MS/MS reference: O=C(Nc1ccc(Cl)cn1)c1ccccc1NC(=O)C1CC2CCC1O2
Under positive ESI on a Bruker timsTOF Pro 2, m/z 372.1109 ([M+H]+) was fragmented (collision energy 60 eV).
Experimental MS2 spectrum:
m/z 77.0393(25%), 79.0552(32%), 81.0344(19%), 92.0503(15%), 116.0498(13%), 120.0450(43%), 129.0221(37%), 144.0450(62%), 146.0243(32%), 148.0401(13%), 154.0661(24%), 162.0555(100%), 170.0607(14%), 172.0763(26%), 174.0556(41%), 180.0811(18%), 182.0607(21%), 183.0682(19%), 198.0555(21%), 200.0714(26%).
CCS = 185.1
